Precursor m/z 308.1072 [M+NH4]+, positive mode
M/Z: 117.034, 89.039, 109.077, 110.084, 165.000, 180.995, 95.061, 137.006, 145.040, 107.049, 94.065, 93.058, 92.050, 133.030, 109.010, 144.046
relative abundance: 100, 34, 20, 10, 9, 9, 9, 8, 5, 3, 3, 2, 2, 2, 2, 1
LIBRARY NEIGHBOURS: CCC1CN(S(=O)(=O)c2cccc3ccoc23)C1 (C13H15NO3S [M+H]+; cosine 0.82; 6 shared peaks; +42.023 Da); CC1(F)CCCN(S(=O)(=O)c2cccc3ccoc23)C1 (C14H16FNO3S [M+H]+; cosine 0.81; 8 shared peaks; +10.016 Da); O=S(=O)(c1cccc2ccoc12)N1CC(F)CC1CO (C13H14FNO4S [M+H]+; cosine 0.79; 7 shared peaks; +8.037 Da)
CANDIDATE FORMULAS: C11H21ClF2S2 (-2.6 ppm), C14H14N2O3S (+3.0 ppm), C11H18ClF3OS (+5.1 ppm), C16H12F2O3 (-7.2 ppm); 54 CHNOPSFCl formulas within 10 ppm
FORMULA: C14H14N2O3S
SMILES: CC1(C)CC1(C#N)NS(=O)(=O)c1cccc2ccoc12
INSTRUMENT: Bruker timsTOF Pro 2
COLLISION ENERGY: 40 eV
CCS: 172.7
